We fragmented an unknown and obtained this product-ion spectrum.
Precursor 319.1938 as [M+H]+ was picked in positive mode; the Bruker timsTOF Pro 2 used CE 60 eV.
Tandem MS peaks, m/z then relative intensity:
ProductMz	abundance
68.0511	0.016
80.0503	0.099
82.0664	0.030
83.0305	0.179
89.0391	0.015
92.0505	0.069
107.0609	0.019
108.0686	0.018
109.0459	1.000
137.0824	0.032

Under [M+H]+, neutral M equals 319.1938 - 1.0073 = 318.1865 Da.
Mass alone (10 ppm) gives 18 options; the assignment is C17H23FN4O, error +2.9 ppm, RDBE 8.
Major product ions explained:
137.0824 C6H9N4+, loss of C11H15FO
109.0459 C7H6F+, loss of C10H18N4O; fluorobenzyl
Annotation: COC1CN(C(C)CCc2cccc(F)c2)CC1c1c[nH]nn1, C17H23FN4O
